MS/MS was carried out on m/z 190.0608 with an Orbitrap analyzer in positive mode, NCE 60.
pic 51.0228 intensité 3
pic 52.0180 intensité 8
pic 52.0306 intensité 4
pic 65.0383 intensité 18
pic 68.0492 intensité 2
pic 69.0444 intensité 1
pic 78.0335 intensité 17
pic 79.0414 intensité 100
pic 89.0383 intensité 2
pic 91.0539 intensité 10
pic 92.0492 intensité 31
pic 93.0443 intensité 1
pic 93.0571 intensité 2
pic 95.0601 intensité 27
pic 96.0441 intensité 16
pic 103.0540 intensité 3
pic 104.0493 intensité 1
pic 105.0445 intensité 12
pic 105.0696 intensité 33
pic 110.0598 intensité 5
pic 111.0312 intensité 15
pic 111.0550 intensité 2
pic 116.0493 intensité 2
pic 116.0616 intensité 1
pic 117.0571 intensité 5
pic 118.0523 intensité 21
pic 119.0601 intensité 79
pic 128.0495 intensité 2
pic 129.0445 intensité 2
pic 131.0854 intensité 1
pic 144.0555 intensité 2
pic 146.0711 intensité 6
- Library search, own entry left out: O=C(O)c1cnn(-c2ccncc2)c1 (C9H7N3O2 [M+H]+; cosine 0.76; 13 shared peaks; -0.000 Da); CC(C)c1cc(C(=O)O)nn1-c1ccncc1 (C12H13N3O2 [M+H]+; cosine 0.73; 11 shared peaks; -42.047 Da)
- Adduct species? [M+H]+
- Write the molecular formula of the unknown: C9H7N3O2
- Write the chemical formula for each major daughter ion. 146.0711 C8H8N3+; 79.0414 C5H5N+; 78.0335 C5H4N+; 52.0180 C3H2N+
- What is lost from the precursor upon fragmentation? CO2 (carbon dioxide) to 146.0711
- Total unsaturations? 8
- Can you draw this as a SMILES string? O=C(O)c1ccn(-c2ccncc2)n1
